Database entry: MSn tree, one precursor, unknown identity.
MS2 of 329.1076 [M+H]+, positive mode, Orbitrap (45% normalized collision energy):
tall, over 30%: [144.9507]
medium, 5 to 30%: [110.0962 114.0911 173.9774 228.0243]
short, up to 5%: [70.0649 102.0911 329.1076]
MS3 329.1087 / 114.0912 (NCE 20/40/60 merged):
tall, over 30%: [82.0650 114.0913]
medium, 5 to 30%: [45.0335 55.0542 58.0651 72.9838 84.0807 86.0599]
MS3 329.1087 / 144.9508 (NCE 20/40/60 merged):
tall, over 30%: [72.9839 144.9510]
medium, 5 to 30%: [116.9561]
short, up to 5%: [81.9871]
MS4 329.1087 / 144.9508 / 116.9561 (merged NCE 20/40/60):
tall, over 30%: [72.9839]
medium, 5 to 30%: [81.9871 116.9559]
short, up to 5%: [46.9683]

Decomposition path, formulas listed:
C15H22ClN2O2S+, minus C9H10ClNOS gives C6H12NO+
C15H22ClN2O2S+, minus C10H20N2O gives C5H2ClOS+, minus CO gives C4H2ClS+
formula	C15H21ClN2O2S
smiles	COC1CCN(C2CCN(C(=O)c3ccc(Cl)s3)CC2)C1
